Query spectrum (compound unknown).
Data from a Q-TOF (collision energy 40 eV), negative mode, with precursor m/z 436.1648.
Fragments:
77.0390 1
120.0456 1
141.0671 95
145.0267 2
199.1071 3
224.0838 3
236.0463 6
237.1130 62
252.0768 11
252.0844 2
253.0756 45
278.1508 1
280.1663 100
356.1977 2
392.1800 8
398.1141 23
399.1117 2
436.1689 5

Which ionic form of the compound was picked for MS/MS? [M-H]-
State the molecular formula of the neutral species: C21H28ClN3O5
Substructures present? carboxylic acid; amide; lactam; benzene ring; aryl chloride
Structure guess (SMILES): CC(C)C(NC(=O)c1ccccc1Cl)C(=O)NC1CCN(C(C(=O)O)C(C)C)C1=O
